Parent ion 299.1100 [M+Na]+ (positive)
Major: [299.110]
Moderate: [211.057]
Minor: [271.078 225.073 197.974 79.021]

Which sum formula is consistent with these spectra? C12H20O7
Annotate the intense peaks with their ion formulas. 271.078 C10H16NaO7+, 211.057 C8H12NaO5+
Which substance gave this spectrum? Triethyl
Structural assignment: CCOC(=O)CC(O)(CC(=O)OCC)C(=O)OCC
Instrument: Orbitrap ID-X
CE: 20% (normalized)
